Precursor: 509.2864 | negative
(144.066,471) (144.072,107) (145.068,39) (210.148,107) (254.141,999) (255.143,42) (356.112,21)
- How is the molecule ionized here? [2M-H]-
- Chemical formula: C13H21NO4
- RDB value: 4
- Compound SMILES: C=C(C)CC(C)C(=O)N1CCOCC1CC(=O)O
- Instrument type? Bruker timsTOF Pro 2
- Which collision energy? 40 eV
- CCS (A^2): 221.6
